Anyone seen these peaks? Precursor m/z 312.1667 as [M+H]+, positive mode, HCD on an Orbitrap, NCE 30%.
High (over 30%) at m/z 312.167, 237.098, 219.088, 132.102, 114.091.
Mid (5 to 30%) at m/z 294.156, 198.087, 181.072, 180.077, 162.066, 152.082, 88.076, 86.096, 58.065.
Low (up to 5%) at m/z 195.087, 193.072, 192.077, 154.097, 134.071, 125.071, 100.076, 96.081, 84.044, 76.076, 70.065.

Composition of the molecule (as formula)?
C13H21N5O4
What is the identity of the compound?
Xanthinol
Proposed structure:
CN(CCO)CC(O)Cn1cnc2c1c(=O)n(C)c(=O)n2C
